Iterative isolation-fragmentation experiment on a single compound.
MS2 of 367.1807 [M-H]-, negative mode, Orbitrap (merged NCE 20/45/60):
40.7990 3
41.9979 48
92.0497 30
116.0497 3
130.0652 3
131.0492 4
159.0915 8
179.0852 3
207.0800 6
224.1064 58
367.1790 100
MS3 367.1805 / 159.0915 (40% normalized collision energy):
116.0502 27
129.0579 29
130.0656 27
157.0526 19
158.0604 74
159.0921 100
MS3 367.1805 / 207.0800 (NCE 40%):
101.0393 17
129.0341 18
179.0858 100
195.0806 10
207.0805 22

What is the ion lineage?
C25H23N2O-, minus C15H12O gives C10H11N2-
C25H23N2O-, minus C10H12N2 gives C15H11O-
{"formula": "C25H24N2O", "smiles": "O=C(CC(c1ccccc1)c1ccccc1)NCCc1c[nH]c2ccccc12"}
